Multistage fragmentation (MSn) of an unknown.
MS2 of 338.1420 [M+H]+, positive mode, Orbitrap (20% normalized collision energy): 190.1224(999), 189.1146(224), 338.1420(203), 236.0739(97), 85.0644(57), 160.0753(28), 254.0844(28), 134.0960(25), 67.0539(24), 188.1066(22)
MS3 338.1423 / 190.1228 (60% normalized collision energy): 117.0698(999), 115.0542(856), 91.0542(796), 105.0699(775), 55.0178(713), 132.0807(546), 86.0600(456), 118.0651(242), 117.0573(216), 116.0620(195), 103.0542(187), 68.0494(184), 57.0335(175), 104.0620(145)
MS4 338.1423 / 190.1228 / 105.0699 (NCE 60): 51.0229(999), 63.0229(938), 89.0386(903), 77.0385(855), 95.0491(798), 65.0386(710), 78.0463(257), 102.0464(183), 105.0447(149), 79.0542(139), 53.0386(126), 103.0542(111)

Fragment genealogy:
C17H24NO4S+, minus C5H8O3S gives C12H16NO+, minus C4H7NO gives C8H9+
1. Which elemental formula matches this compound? C17H23NO4S
2. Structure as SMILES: CC(C(=O)N1CCc2ccccc2C1)S(=O)(=O)C1CCOCC1
